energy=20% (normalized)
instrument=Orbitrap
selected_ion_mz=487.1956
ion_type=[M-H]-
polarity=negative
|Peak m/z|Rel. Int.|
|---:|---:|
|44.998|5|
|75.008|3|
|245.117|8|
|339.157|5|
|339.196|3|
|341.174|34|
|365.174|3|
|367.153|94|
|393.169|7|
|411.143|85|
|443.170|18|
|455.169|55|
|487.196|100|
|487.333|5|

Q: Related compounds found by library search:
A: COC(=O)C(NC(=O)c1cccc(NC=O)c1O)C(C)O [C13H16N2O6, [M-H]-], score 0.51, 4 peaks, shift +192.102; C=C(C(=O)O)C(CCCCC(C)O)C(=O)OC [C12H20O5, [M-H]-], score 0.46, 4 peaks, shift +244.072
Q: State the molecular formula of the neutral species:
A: C26H32O9
Q: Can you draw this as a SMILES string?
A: C=C1CC2C3(C)C(=C(O)C(=O)C2(C)C2(C(=O)OC)C(=O)C(C)OC(=O)C12C)C(C)(C)C(=O)CC3O
